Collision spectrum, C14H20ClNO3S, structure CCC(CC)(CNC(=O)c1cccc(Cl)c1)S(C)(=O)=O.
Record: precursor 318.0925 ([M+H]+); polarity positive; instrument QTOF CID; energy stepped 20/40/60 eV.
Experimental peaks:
Product m/z | Abund | Annotation
----- | ----- | -----
75.024 | 5 | C6H3+
111.000 | 47 | C6H4Cl+
138.995 | 100 | C7H4ClO+
156.022 | 13 | C7H7ClNO+
168.022 | 4 | C8H7ClNO+
238.100 | 86 | C13H17ClNO+
318.094 | 3 | C14H21ClNO3S+
CCS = 170.3
